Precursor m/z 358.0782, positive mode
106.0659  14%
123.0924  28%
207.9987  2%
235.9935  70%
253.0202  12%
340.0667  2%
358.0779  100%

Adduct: [M+H]+. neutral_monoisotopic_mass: 357.0703. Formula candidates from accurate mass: C18H16ClN3OS (+1.9 ppm), C10H14F3N5O4S (-2.6 ppm), C10H20ClF4N3S2 (-3.9 ppm); 116 CHNOPSFCl formulas within 10 ppm. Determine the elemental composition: C18H16ClN3OS. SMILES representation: O=C(Cc1csc(-c2ccccc2Cl)n1)NCCc1ccccn1. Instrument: Bruker timsTOF Pro 2. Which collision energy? 20 eV. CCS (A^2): 181.1.
